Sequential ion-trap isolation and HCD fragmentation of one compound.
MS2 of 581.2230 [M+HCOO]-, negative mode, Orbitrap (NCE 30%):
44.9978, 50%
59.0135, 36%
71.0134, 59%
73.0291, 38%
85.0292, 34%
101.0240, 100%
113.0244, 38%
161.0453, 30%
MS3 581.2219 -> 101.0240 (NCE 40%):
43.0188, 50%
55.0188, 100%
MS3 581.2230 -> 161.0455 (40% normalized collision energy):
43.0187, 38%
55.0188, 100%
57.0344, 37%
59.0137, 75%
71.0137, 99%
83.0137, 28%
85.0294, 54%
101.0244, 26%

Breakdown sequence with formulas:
C28H37O13- -(C24H32O10)-> C4H5O3-
C28H37O13- -(C22H28O8)-> C6H9O5-
1. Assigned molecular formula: C27H36O11
2. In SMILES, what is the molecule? COc1ccc(C2Oc3c(OC)cc(CCCO)cc3C2COC2OC(CO)C(O)C(O)C2O)cc1OC
3. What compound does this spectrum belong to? [2-(3,4-Dimethoxyphenyl)-5-(3-hydroxypropyl)-7-methoxy-2,3-dihydro-1-benzofuran-3-yl]methyl hexopyranoside
